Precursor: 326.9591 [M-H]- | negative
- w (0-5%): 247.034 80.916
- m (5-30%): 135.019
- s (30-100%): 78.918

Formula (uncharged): C12H7BrF2N2O2. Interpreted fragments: 247.034 C12H5F2N2O2-; 135.019 C6H3N2O2-; 78.918 Br-. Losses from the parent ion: BrH (hydrogen bromide) to 247.034. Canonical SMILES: O=C(Nc1ncccc1O)c1cc(F)c(F)cc1Br. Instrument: Bruker timsTOF Pro 2. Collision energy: 20/40/60 eV combined. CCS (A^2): 239.6.
